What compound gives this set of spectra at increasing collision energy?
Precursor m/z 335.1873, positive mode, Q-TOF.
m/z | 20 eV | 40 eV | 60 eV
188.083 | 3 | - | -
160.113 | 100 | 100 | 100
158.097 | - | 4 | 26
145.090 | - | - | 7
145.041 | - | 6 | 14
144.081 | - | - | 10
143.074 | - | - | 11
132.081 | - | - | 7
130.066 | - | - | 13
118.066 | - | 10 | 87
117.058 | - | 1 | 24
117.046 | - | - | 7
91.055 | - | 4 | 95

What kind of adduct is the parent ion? [M+H]+. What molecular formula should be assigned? C20H22N4O. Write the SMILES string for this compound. CN(Cc1ccccc1N1CCCC1)C(=O)c1cn2ccccc2n1.
